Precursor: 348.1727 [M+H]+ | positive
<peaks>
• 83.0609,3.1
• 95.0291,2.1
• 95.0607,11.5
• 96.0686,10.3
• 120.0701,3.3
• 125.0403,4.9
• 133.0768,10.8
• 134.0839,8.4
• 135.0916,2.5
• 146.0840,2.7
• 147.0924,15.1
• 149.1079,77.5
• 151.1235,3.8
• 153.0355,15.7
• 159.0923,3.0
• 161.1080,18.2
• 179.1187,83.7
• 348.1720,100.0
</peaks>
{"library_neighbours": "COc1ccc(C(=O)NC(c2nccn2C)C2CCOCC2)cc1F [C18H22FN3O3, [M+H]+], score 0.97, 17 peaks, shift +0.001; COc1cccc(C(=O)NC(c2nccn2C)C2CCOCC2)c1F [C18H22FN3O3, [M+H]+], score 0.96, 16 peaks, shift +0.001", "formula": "C18H22FN3O3", "precursor_ion": "C18H23FN3O3+", "smiles": "COc1cc(C(=O)NC(c2nccn2C)C2CCOCC2)ccc1F", "instrument": "Bruker timsTOF Pro 2", "collision_energy": "20/40/60 eV combined", "ccs": "186.5"}
